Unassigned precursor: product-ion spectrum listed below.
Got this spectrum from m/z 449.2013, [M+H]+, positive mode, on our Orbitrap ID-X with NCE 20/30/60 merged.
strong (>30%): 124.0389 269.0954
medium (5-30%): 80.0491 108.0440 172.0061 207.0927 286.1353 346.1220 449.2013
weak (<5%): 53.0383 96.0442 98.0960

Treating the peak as [M+H]+ leaves a neutral of 449.2013 - 1.0073 = 448.1940 Da.
92 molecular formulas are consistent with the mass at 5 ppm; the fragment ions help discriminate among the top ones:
C14H25FN10O6 -0.5 ppm, 91%
C22H29FN4O3S -0.9 ppm, 100%
C17H30ClFN8OS +1.0 ppm, 95%
Chosen: C22H29FN4O3S. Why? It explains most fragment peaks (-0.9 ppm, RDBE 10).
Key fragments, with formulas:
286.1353 C16H17FN3O+, loss of C6H13NO2S
269.0954 C12H17N2O3S+, loss of C10H13FN2
207.0927 C11H12FN2O+, loss of C11H18N2O2S
172.0061 C6H6NO3S+, loss of C16H24FN3
108.0440 C6H6NO+, loss of C16H24FN3O2S
98.0960 C6H12N+, loss of C16H18FN3O3S
96.0442 C5H6NO+, loss of C17H24FN3O2S
80.0491 C5H6N+, loss of C17H24FN3O3S
53.0383 C4H5+, loss of C18H25FN4O3S
Give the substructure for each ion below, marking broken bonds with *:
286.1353 *c1cc(C(=O)N2CCN(c3ccccc3F)CC2)n(C)c1
269.0954 *C(=O)c1cc(S(=O)(=O)N2CCC(C)CC2)cn1C
207.0927 *C(=O)N1CCN(c2ccccc2F)CC1
172.0061 *C(=O)c1cc(S(*)(=O)=O)cn1C
Final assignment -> 1-(2-FLUOROPHENYL)-4-{1-METHYL-4-[(4-METHYLPIPERIDIN-1-YL)SULFONYL]-1H-PYRROLE-2-CARBONYL}PIPERAZINE, C22H29FN4O3S, CC1CCN(S(=O)(=O)c2cc(C(=O)N3CCN(c4ccccc4F)CC3)n(C)c2)CC1
